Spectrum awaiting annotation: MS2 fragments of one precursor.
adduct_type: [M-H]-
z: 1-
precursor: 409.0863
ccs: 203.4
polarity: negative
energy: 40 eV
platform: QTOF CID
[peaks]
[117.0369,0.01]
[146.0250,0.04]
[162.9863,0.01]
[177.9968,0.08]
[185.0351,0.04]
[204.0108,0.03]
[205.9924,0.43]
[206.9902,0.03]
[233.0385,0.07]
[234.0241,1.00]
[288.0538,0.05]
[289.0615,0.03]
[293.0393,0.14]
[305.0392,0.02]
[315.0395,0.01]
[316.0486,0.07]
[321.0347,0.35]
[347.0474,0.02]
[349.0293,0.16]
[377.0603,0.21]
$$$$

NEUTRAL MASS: 410.0936
FORMULA: C21H18N2O5S
SMILES: COC(=O)Cc1ccccc1C(=O)Nc1nc(-c2ccc3c(c2)OCCO3)cs1
